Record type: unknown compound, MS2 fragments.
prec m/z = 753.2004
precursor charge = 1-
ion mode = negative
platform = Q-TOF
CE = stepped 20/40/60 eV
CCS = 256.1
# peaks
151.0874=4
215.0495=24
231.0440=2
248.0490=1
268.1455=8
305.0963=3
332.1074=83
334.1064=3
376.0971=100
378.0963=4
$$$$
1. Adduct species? [2M-H]-
2. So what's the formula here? C17H19N3O5S
3. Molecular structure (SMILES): C1CC(n2cc(S(=O)(=O)N3CCc4cccc(C(=O)O)c43)cn2)CCO1
